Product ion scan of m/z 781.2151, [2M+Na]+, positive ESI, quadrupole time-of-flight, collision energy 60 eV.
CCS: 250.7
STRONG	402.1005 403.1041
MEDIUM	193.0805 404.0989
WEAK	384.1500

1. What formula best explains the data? C18H22ClN3O2S
